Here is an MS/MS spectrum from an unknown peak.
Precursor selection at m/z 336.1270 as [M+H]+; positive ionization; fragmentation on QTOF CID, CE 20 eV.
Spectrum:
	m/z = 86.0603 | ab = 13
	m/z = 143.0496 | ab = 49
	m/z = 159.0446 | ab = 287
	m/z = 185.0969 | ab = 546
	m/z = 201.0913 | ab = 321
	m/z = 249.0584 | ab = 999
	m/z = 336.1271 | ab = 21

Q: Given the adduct [M+H]+, what is the neutral mass? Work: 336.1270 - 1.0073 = 335.1197 Da.
Taking C17H21NO4S from the 61 candidates at 10 ppm (+1.8 ppm error, RDBE 8).
Fragment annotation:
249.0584 C13H13O3S+, loss of morpholine (C4H9NO)
185.0969 C13H13O+, loss of C4H9NO3S
143.0496 C10H7O+, loss of C7H15NO3S
Putative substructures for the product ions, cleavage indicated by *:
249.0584 *S(=O)(=O)c1ccc(OCCC)c2ccccc12
185.0969 *c1ccc(OCCC)c2ccccc12
143.0496 *Oc1ccc(*)c2ccccc12
Conclusion: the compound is CCCOc1ccc(S(=O)(=O)N2CCOCC2)c2ccccc12, formula C17H21NO4S.
